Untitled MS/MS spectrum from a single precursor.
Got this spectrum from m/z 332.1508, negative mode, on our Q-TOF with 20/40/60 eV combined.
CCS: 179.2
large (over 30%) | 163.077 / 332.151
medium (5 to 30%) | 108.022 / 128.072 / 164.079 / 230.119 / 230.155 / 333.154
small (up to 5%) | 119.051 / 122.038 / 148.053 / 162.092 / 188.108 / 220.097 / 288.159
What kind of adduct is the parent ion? [M-H]-. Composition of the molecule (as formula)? C18H23NO5. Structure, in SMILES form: CC1(C)Cc2cccc(OCC(=O)N3CCCC(C(=O)O)C3)c2O1.
